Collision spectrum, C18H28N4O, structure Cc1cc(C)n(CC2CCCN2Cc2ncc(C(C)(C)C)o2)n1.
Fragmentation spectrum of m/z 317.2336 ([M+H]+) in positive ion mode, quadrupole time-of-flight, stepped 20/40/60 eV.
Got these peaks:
96.081	100	C6H10N+
317.234	79	C18H29N4O+
221.165	70	C13H21N2O+
138.092	22	C8H12NO+
192.150	21	C11H18N3+
84.081	9	C5H10N+
94.066	8	C6H8N+
81.058	6	C5H7N+
CCS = 180.6
